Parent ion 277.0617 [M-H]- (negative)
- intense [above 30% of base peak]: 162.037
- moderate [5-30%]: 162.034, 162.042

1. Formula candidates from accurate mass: C10H11N6O2P (+3.1 ppm), C11H19ClN2S2 (+4.2 ppm), C13H11FN2O4 (-4.7 ppm), C9H15FN4OS2 (+6.6 ppm), C9H15N2O6P (+7.9 ppm); 43 CHNOPSFCl formulas within 10 ppm
2. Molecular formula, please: C13H11FN2O4
3. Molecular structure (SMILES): OC(=O)CCNC(=O)c1cc(-c2ccc(F)cc2)on1
4. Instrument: Bruker timsTOF Pro 2
5. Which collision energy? 20 eV
6. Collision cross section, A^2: 167.0
